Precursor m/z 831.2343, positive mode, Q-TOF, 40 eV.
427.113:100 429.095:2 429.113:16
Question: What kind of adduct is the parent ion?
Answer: [2M+Na]+
Question: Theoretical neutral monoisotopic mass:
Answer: 404.1228
Question: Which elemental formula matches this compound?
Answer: C20H24N2O3S2
